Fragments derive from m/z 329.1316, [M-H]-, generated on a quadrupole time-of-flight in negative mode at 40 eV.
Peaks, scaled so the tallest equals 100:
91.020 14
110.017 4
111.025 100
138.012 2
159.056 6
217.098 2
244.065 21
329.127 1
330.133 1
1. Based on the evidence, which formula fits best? C18H19FN2O3
2. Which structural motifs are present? amide; phenol; aniline nitrogen; benzene ring; aryl fluoride
3. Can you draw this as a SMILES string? O=C(Nc1ccc(NC2CCOCC2)cc1)c1c(O)cccc1F
4. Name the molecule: 2-fluoro-6-hydroxy-N-{4-[(oxan-4-yl)amino]phenyl}benzamide
